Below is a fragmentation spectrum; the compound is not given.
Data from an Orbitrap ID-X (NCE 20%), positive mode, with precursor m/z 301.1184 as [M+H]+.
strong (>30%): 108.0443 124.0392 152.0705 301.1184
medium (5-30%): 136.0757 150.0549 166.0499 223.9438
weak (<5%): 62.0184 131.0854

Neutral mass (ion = [M+H]+): 301.1184 - 1.0073 = 300.1111 Da.
Searched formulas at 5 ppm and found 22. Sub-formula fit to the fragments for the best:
C16H16N2O4 +0.4 ppm, 97%
C11H17ClN6O2 +3.2 ppm, 97%
C13H17FN2O5 -3.4 ppm, 97%
Parsimony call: C16H16N2O4 (+0.4 ppm, RDBE 10) beats C11H17ClN6O2, which covers the fragments equally but needs more heteroatom kinds.
Fragments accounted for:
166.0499 C8H8NO3+, loss of C8H9NO
152.0705 C8H10NO2+, loss of C8H7NO2
150.0549 C8H8NO2+, loss of C8H9NO2
136.0757 C8H10NO+, loss of C8H7NO3
124.0392 C6H6NO2+, loss of C10H11NO2
108.0443 C6H6NO+, loss of C10H11NO3
The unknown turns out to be N-(4-(4-Acetamido-2-hydroxyphenoxy)phenyl)acetamide; its formula is C16H16N2O4 and its SMILES is CC(=O)Nc1ccc(Oc2ccc(NC(C)=O)cc2O)cc1.
